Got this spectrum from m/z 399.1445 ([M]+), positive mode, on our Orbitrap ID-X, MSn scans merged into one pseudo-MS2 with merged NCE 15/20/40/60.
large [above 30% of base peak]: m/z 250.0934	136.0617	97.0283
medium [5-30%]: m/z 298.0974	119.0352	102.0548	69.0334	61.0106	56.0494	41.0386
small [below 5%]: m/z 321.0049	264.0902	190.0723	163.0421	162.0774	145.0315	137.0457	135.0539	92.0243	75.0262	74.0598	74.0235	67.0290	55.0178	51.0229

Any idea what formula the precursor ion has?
C15H23N6O5S+
Assigned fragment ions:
250.0934 C10H12N5O3+; 136.0617 C5H6N5+; 97.0283 C5H5O2+
Product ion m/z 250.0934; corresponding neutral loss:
C5H11NO2S
So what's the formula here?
C15H23N6O5S+
Enter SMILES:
C[S+](CCC(N)C(=O)O)CC1OC(n2cnc3c(N)ncnc32)C(O)C1O
Title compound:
S-adenosyl-L-methionine
